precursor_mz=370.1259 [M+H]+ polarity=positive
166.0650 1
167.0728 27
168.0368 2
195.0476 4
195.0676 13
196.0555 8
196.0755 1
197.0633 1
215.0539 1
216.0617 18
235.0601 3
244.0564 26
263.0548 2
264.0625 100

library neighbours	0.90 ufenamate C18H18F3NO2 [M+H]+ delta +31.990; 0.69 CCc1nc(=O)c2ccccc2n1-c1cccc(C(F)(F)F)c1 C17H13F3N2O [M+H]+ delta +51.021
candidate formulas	C18H18F3NO4 (-0.5 ppm), C12H20FN3O9 (+0.7 ppm), C14H28NO4PS2 (-3.0 ppm); 49 CHNOPSFCl formulas within 5 ppm
formula	C18H18F3NO4
fragments	244.0564 C14H8F2NO+; 216.0617 C13H8F2N+; 196.0555 C13H7FN+; 195.0676 C13H9NO+; 167.0728 C12H9N+
class	Benzenoids > Benzene and substituted derivatives > Benzoic acids and derivatives
smiles	O=C(OCCOCCO)c1ccccc1Nc1cccc(C(F)(F)F)c1
name	Etofenamate
instrument	Orbitrap ID-X, MSn scans merged into one pseudo-MS2
collision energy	stepped or merged NCE 15/20/40/60
